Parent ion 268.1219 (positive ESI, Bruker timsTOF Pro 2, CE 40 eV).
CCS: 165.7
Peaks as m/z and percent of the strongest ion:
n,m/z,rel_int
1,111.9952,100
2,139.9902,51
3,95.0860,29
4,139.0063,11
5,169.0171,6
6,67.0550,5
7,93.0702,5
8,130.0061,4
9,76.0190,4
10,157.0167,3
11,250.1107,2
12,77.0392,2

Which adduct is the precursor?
[M+H]+
State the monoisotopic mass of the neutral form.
267.1138
Assign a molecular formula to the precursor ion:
C13H19ClN3O+
Exercise: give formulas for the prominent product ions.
139.9902 C6H3ClNO+; 111.9952 C5H3ClN+; 95.0860 C7H11+
How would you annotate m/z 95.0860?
C7H11+
Elemental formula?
C13H18ClN3O
From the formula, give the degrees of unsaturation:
6
Compound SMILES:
NCC(NC(=O)c1ccc(Cl)cn1)C1CCCC1
What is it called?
N-(2-amino-1-cyclopentylethyl)-5-chloropyridine-2-carboxamide
